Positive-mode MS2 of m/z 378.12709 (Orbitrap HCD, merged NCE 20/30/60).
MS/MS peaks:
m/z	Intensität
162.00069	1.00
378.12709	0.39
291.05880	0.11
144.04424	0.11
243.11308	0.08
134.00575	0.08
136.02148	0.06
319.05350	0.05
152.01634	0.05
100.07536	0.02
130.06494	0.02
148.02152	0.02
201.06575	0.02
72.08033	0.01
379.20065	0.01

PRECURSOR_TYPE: [M+H]+
What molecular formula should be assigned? C21H19N3O2S
Compound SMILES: C(C)(C)NC(=O)Cn1cc(C(=O)c2cc3cccnc3s2)c2ccccc21
